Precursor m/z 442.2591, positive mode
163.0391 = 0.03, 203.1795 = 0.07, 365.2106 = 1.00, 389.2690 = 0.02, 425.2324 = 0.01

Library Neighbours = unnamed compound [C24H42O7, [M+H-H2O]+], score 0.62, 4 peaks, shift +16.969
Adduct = [M+NH4]+
Neutral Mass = 424.2250
Formula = C26H32O5
Fragments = 365.2106 C24H29O3+; 203.1795 C15H23+; 163.0391 C9H7O3+
Groups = ester, benzene ring
Smiles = C=C1CCC2C(C)(C)C(OC(C)=O)CCC2(C)C1COc1ccc2ccc(=O)oc2c1
Name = Coumarin, 7-((decahydro-6-hydroxy-5,5,8a-trimethyl-2-methylene-1-naphthyl)methoxy)-, acetate
Instrument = Orbitrap ID-X
Collision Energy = NCE 15%
